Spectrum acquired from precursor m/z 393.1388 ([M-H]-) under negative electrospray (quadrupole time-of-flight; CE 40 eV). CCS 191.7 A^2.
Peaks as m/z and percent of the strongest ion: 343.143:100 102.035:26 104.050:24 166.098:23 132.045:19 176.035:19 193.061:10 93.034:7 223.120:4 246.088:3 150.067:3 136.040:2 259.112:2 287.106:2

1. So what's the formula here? C18H20F2N4O4
2. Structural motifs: amide, benzene ring, piperidine
3. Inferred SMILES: Cc1noc(C2CCN(C(=O)CNC(=O)c3ccccc3OC(F)F)CC2)n1
4. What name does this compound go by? 2-(difluoromethoxy)-N-{2-[4-(3-methyl-1,2,4-oxadiazol-5-yl)piperidin-1-yl]-2-oxoethyl}benzamide
